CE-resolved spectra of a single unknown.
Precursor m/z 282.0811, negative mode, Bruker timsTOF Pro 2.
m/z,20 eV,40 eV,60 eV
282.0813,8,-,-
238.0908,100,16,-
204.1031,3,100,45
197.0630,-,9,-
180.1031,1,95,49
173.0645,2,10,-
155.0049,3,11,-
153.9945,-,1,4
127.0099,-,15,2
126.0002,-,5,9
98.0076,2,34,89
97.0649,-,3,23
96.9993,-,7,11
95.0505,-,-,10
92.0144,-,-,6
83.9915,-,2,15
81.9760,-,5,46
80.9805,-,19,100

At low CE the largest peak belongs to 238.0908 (C12H16NO2S-); by high CE, 80.9805 (C4HS-) is largest.
How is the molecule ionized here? [M-H]-. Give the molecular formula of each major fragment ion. 238.0908 C12H16NO2S-, 155.0049 C6H5NO2S-, 127.0099 C5H5NOS-, 98.0076 C4H4NS-, 97.0649 C6H9O-, 96.9993 C4H3NS-, 80.9805 C4HS-. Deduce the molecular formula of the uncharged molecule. C13H17NO4S. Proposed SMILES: C1(OCC(=O)Nc2cc(C(=O)O)cs2)CCCCC1.
